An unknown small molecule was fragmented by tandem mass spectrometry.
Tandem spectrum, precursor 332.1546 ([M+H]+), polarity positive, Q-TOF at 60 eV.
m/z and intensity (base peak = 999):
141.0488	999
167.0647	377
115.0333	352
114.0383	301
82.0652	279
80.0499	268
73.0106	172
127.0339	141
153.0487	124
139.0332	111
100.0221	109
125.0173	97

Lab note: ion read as [M+H]+, so M = 332.1546 - 1.0073 = 331.1473 Da.
42 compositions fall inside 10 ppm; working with C16H21N5OS (+1.9 ppm; RDBE 9).
Assigned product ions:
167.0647 C8H11N2S+, loss of C8H11N3O
141.0488 C6H9N2S+, loss of C10H13N3O
115.0333 C4H7N2S+, loss of C12H15N3O
82.0652 C5H8N+, loss of C11H14N4OS
80.0499 C5H6N+, loss of C11H16N4OS
It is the C16H21N5OS compound drawn as Cc1csc(N2CCN(CC(=O)NCc3ccccn3)CC2)n1.
